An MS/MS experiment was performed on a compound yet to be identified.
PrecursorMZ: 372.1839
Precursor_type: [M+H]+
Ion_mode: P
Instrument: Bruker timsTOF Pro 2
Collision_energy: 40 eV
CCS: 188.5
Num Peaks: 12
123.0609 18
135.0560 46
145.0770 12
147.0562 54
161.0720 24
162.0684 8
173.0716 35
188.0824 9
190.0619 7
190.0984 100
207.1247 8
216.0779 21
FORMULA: C19H22FN5O2
SMILES: Cc1ccc(CNC(=O)N2CCN(c3ncccc3C(N)=O)CC2)cc1F
